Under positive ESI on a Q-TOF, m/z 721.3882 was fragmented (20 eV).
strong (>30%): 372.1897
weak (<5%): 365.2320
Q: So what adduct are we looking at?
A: [2M+Na]+
Q: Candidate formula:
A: C18H27N3O4
Q: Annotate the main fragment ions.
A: 372.1897 C18H27N3NaO4+
